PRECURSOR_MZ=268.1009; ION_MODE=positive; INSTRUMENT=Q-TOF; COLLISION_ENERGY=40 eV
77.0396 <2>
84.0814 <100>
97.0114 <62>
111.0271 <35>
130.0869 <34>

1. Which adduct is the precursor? [M+H]+
2. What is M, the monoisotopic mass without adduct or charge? 267.0929
3. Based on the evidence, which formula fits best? C13H17NO3S
4. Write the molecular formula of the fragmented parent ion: C13H18NO3S+
5. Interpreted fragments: 130.0869 C6H12NO2+, 111.0271 C6H7S+, 97.0114 C5H5S+, 84.0814 C5H10N+
6. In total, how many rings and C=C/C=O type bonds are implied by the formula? 6
7. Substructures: carboxylic acid; amide; piperidine; thiophene
8. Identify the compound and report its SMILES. O=C(O)C1CCCCN1C(=O)CCc1ccsc1
